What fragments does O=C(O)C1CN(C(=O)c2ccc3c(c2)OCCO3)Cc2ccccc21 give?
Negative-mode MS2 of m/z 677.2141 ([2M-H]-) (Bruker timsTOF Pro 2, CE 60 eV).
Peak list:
130.0656 | 0.06 / 135.0443 | 0.06 / 158.0584 | 0.02 / 158.0609 | 0.02 / 266.0836 | 0.07 / 294.1133 | 1.00.
